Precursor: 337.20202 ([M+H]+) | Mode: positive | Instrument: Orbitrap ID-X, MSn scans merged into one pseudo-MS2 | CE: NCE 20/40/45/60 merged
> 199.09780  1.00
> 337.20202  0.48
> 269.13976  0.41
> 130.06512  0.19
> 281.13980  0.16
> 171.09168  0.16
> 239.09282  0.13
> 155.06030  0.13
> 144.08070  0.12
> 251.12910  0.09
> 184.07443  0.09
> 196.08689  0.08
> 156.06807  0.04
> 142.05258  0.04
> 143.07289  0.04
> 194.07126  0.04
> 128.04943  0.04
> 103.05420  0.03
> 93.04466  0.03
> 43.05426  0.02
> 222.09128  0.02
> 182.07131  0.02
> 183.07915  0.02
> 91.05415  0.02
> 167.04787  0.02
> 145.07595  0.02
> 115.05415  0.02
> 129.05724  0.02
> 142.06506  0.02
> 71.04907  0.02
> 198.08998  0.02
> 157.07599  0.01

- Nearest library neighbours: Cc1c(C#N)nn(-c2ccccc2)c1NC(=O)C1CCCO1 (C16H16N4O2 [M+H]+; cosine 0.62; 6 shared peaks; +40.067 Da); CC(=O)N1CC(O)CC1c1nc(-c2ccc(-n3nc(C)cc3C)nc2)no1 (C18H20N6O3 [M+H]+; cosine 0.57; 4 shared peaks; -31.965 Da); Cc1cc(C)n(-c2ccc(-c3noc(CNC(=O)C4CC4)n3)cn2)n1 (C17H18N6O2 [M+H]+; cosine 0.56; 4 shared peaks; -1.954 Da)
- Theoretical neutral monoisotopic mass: 336.1950
- State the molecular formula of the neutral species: C20H24N4O
- Which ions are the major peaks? 281.13980 C16H17N4O+, 269.13976 C15H17N4O+, 199.09780 C11H11N4+
- What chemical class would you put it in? Organoheterocyclic compounds > Quinolines and derivatives > Aminoquinolines and derivatives
- Give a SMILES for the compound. C1CCC(Nc2nc3cc(C)ccc3cc2-c2noc(CCC)n2)C1
- Compound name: N-cyclopentyl-7-methyl-3-(5-propyl-1,2,4-oxadiazol-3-yl)quinolin-2-amine
